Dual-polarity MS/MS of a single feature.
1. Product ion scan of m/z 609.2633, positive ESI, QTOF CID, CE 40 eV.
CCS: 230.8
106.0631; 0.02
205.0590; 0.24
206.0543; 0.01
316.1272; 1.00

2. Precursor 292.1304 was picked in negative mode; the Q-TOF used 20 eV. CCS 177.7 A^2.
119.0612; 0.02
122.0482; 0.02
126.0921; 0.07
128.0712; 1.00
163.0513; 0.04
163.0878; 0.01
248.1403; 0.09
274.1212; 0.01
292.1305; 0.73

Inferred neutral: 293.1370 from 609.2633 as [2M+Na]+; 293.1377 from 292.1304 as [M-H]-
Write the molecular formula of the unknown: C14H19N3O4. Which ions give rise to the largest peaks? from the [2M+Na]+ precursor, 316.1272 C14H19N3NaO4+. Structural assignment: C1CCC(C(=O)O)N(C(=O)CCc2nc(C3CC3)no2)C1. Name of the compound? 1-[3-(3-cyclopropyl-1,2,4-oxadiazol-5-yl)propanoyl]piperidine-2-carboxylic acid.
